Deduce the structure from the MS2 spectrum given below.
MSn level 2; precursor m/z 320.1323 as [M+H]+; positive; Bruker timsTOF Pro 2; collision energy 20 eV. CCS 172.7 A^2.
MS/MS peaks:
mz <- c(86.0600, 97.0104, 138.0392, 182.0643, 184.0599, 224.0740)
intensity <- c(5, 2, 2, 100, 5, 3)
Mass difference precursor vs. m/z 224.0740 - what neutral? C6H8O. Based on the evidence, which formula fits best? C17H21NO3S. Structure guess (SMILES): CCc1ccc(C2COCCN2C(=O)CCc2ccsc2)o1.
